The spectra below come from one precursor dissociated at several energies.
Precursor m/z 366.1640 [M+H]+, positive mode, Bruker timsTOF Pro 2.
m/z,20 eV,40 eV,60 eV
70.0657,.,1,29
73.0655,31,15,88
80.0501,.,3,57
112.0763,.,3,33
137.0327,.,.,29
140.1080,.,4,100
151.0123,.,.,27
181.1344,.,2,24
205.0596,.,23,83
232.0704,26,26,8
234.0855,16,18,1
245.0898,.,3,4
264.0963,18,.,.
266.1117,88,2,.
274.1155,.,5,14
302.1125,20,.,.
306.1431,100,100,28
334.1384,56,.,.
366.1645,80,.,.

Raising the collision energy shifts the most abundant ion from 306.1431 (C13H19F3N3O2+) to 140.1080 (C8H14NO+).
fragments: 334.1384 C14H19F3N3O3+; 306.1431 C13H19F3N3O2+; 266.1117 C10H15F3N3O2+; 264.0963 C10H13F3N3O2+; 234.0855 C9H11F3N3O+; 232.0704 C9H9F3N3O+; 151.0123 C4H2F3N2O+; 140.1080 C8H14NO+
formula: C15H22F3N3O4
smiles: COC(C)(C)C(=O)N1CCC(OC)(c2nc(CC(F)(F)F)no2)CC1
